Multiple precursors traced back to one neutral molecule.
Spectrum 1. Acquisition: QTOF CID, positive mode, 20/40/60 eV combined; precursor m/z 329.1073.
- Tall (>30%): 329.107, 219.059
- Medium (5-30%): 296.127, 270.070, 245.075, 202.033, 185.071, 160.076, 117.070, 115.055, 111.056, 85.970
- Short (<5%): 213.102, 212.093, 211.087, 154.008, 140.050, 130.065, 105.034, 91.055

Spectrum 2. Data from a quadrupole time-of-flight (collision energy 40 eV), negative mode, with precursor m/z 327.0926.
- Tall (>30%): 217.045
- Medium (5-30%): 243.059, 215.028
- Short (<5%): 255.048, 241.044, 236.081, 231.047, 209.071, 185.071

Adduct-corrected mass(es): 328.1000 from 329.1073 as [M+H]+, 328.0999 from 327.0926 as [M-H]-.
Question: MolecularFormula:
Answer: C16H16N4O2S
Question: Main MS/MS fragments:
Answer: from the [M+H]+ precursor, 245.075 C13H13N2OS+, 219.059 C11H11N2OS+, 202.033 C11H8NOS+, 185.071 C11H9N2O+, 111.056 C5H7N2O+
Question: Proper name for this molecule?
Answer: 5-methyl-2-{[1-(5-methyl-1,3,4-oxadiazol-2-yl)ethyl]sulfanyl}-6-phenyl-1,4-dihydropyrimidin-4-one
Question: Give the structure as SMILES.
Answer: Cc1nnc(C(C)Sc2nc(=O)c(C)c(-c3ccccc3)[nH]2)o1
